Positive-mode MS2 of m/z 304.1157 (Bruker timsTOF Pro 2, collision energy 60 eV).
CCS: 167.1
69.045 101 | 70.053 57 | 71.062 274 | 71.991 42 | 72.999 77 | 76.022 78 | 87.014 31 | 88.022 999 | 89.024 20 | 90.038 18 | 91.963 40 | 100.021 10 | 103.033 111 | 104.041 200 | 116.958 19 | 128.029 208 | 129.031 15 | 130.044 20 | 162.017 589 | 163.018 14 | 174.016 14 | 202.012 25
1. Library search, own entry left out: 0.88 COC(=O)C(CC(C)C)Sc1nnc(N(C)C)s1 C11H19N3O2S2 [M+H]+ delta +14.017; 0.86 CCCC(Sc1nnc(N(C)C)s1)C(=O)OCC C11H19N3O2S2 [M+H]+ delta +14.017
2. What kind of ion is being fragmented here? [M+H]+
3. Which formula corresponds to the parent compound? C12H21N3O2S2
4. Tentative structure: CCOC(=O)C(Sc1nnc(N(C)C)s1)C(C)(C)C
